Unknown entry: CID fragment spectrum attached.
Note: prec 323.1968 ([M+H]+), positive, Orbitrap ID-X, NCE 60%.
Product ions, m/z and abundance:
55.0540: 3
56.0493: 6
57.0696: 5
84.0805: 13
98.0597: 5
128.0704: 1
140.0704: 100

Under [M+H]+, neutral M equals 323.1968 - 1.0073 = 322.1895 Da.
Neutral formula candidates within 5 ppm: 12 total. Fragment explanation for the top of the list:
C17H26N2O4 +0.8 ppm, 100%
C10H26N8O2S -1.3 ppm, 100%
C14H27FN2O5 -2.7 ppm, 25%
C11H27N6O3P +4.0 ppm, 100%
Tie-break: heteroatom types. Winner C17H26N2O4 (+0.8 ppm, RDBE 6); runner-up C10H26N8O2S needs more element kinds.
Sub-formulas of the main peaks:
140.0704 C7H10NO2+, loss of C10H17NO2
98.0597 C5H8NO+, loss of C12H19NO3
84.0805 C5H10N+, loss of C12H17NO4; tetrahydropyridinium (piperidine type)
57.0696 C4H9+, loss of C13H18N2O4; butyl cation
56.0493 C3H6N+, loss of C14H21NO4
Product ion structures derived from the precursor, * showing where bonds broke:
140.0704 *Oc1cc(C)n(C)c(=O)c1
98.0597 *OC1CCN(*)CC1
84.0805 *C1CCN(*)CC1
57.0696 *C(C)(C)C
The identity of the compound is Cc1cc(OC2CCN(C(=O)OC(C)(C)C)CC2)cc(=O)n1C, formula C17H26N2O4.
